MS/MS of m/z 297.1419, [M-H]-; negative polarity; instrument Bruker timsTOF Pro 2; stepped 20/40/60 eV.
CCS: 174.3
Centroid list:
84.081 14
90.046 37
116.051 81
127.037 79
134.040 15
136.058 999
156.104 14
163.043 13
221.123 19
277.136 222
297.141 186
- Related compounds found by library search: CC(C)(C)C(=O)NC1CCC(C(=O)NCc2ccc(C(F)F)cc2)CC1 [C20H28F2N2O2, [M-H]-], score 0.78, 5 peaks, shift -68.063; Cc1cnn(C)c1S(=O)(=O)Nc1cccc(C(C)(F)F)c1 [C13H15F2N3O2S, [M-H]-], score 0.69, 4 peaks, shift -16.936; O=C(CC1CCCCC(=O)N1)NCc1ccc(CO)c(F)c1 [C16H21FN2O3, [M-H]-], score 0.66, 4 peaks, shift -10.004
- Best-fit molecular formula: C15H20F2N2O2
- Which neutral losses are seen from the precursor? FH (hydrogen fluoride) to 277.136
- Anyone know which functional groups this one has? urea; benzene ring
- Write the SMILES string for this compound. CC1(C)OCCC1NC(=O)NCc1ccc(C(F)F)cc1
